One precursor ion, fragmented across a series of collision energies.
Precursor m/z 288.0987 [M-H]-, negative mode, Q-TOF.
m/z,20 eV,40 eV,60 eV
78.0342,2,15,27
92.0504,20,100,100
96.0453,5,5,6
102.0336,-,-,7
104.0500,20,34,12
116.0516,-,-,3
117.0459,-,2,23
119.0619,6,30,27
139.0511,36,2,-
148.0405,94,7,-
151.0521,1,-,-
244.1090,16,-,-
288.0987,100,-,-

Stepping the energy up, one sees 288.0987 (C14H14N3O4-) lose its lead to 92.0504 (C6H6N-).
1. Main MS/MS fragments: 244.1090 C13H14N3O2-; 148.0405 C8H6NO2-; 139.0511 C6H7N2O2-; 119.0619 C7H7N2-; 117.0459 C7H5N2-; 104.0500 C7H6N-; 92.0504 C6H6N-; 78.0342 C5H4N-
2. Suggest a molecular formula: C14H15N3O4
3. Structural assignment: Cc1noc(C)c1C(=O)NC(Cc1ccncc1)C(=O)O
